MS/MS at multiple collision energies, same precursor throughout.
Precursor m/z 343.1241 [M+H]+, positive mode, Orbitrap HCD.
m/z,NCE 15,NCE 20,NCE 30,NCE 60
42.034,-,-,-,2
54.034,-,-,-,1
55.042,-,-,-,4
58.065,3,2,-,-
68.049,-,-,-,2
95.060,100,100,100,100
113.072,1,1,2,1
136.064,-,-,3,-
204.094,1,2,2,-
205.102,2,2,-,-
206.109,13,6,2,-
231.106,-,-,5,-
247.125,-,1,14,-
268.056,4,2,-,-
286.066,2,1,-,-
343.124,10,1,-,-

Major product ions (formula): 206.109 C11H13FN3+, 95.060 C5H7N2+
Neutral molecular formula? C14H19FN4O3S
Structure, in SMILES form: CC(CO)NS(=O)(=O)c1cc(F)ccc1NCc1ccn(C)n1
